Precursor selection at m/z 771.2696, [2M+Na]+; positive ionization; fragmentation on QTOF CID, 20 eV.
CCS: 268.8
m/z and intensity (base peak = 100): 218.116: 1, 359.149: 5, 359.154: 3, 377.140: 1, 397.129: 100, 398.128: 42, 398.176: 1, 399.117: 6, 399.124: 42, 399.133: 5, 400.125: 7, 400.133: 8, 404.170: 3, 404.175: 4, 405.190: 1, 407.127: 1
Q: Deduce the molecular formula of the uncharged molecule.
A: C20H23ClN2O3
Q: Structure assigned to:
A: N-(5-chloro-2,3-dihydro-1H-inden-1-yl)-2-(1,3-dioxo-octahydro-1H-isoindol-2-yl)propanamide
Q: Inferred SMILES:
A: CC(C(=O)NC1CCc2cc(Cl)ccc21)N1C(=O)C2CCCCC2C1=O
